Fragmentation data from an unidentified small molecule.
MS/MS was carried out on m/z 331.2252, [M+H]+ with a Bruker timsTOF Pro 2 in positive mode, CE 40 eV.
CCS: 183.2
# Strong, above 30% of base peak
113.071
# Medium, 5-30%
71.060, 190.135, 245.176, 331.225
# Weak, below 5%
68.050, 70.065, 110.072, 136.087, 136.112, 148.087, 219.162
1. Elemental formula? C17H26N6O
2. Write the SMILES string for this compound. O=C1NCCN1CCN1CC(c2nc(C3CC3)n[nH]2)C(C2CC2)C1
3. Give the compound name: 1-{2-[(3R,4R)-3-cyclopropyl-4-(3-cyclopropyl-1H-1,2,4-triazol-5-yl)pyrrolidin-1-yl]ethyl}imidazolidin-2-one
